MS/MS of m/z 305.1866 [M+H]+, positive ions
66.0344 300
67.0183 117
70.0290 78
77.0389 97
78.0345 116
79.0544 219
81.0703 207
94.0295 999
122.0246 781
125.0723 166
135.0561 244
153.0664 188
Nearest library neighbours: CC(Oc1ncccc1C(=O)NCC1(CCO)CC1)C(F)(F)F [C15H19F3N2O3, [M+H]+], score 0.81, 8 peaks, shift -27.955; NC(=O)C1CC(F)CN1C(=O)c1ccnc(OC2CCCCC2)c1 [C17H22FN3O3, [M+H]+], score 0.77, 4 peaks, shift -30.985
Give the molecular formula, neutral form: C17H24N2O3
What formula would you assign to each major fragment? 122.0246 C6H4NO2+; 94.0295 C5H4NO+; 66.0344 C4H4N+
Assigned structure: CN(CC1CCCCO1)C(=O)c1ccnc(OC2CCC2)c1
Instrument: Bruker timsTOF Pro 2
Collision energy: 60 eV
Collision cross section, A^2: 175.8
